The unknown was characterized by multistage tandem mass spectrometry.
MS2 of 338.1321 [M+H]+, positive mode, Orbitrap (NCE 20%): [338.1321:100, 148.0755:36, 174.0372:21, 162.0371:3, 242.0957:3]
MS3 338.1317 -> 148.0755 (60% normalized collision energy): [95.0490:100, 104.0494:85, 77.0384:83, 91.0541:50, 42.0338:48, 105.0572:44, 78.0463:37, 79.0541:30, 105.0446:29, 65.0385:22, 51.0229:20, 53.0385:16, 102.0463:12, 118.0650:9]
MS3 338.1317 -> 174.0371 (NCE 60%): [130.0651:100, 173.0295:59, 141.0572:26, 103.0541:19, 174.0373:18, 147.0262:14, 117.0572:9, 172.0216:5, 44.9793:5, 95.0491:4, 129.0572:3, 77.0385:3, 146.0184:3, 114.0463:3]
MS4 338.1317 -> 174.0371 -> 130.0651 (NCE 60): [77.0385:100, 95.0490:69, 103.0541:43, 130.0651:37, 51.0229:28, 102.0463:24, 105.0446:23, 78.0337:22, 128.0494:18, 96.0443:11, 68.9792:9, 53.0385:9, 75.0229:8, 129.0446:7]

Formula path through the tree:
C19H20N3OS+ -(C10H10N2S)-> C9H10NO+
C19H20N3OS+ -(C9H12N2O)-> C10H8NS+ -(CS)-> C9H8N+
Formula	C19H19N3OS
Smiles	CN(C)c1cccc(C(=O)NCc2cccnc2-c2cccs2)c1
